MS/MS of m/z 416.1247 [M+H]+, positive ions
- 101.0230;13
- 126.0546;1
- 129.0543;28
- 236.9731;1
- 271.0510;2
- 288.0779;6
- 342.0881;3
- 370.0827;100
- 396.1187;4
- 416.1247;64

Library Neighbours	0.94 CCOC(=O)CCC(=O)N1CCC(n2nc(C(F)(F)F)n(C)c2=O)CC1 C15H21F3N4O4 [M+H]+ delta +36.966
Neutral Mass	415.1177
Formula	C18H20F3N3O3S
Rdbe	9
Smiles	CCOC(=O)CCC(=O)N1CCN(c2nc3c(C(F)(F)F)cccc3s2)CC1
Instrument	Orbitrap ID-X
Collision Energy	NCE 20
